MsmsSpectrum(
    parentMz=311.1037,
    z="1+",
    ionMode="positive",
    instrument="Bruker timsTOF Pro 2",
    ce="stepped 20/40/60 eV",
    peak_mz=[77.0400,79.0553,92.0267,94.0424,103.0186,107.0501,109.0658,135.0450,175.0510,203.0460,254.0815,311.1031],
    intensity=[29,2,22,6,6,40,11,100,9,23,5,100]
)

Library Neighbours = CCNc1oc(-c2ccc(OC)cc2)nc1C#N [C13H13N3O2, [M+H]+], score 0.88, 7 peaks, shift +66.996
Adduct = [M+H]+
Formula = C17H14N2O4
Diagnostic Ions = 135.0450 = methylenedioxybenzyl or methoxybenzoyl, 77.0400 = phenyl
Rdbe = 12
Groups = amide, imide, methoxy, benzene ring
Smiles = COc1cccc(C(=O)Nc2ccc3c(c2)C(=O)N(C)C3=O)c1
